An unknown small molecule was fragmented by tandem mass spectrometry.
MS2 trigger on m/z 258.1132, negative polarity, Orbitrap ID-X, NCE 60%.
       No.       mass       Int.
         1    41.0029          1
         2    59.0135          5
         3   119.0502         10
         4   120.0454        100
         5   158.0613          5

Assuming [M-H]-, subtracting the adduct gives 258.1132 + 1.0073 = 259.1205 Da for the neutral.
5 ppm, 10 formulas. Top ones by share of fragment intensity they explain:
C15H17NO3 -1.4 ppm, 100%
C6H19FN5O3P -1.8 ppm, 100%
C10H18ClN5O +1.9 ppm, 91%
C9H18N5O2P +2.6 ppm, 100%
C8H14FN7O2 +4.5 ppm, 100%
Rather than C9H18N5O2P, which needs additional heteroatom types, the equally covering C15H17NO3 is selected (-1.4 ppm, RDBE 8).
How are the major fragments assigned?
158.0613 C10H8NO-, loss of C5H8O2
120.0454 C7H6NO-, loss of C8H10O2
119.0502 C8H7O-, loss of C7H9NO2
59.0135 C2H3O2-, loss of C13H13NO; acetate or sugar cross-ring ion
Everything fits c1(C=O)ccc(NC(C=CC=CC)CC(=O)O)cc1, a C15H17NO3 molecule.
Name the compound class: Amino acids, peptides, and analogues
